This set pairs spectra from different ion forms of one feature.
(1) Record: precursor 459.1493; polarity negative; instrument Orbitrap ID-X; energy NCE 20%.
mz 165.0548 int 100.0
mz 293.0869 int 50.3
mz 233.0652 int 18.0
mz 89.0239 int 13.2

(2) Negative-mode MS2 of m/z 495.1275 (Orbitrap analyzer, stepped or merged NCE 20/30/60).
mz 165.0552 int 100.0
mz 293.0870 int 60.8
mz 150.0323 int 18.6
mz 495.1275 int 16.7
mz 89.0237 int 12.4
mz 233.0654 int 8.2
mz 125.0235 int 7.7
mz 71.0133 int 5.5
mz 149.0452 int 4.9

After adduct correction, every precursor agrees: 460.1566 from 459.1493 as [M-H]-; 460.1581 from 495.1275 as [M+Cl]-.
FORMULA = C20H28O12
FRAGMENTS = from the [M+Cl]- precursor, 293.0870 C11H17O9-; 233.0654 C9H13O7-; 165.0552 C9H9O3-; 150.0323 C8H6O3-; 89.0237 C3H5O3-
CLASS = Organic oxygen compounds / Organooxygen compounds
SMILES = COc1ccc(C(C)=O)c(OC2OC(COC3OCC(O)(CO)C3O)C(O)C(O)C2O)c1
REPORTED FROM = Paeonia suffruticosa
